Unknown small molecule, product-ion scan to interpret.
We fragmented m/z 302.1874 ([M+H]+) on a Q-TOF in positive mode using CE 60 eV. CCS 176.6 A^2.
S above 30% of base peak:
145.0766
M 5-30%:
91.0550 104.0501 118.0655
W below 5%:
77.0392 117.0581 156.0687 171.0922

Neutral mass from [M+H]+: 302.1874 - 1.0073 = 301.1801 Da.
Of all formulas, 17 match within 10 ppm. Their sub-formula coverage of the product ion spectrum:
C8H25FN7O2P +3.3 ppm, 78%
C17H23N3O2 +3.6 ppm, 96%
C10H20FN9O +8.8 ppm, 28%
C17H23N3O2 (+3.6 ppm, RDBE 8) gives the best fit to the product ions.
Reading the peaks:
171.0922 C11H11N2+, loss of C6H13NO2
145.0766 C9H9N2+, loss of C8H15NO2
104.0501 C7H6N+, loss of C10H18N2O2
Explained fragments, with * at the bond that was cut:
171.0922 *C(C)n1ccnc1-c1ccccc1
145.0766 *n1ccnc1-c1ccccc1
Identification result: N-(2-hydroxy-3-methylbutyl)-2-(2-phenyl-1H-imidazol-1-yl)propanamide (C17H23N3O2) with SMILES O=C(NCC(O)C(C)C)C(C)n1ccnc1-c1ccccc1.
Some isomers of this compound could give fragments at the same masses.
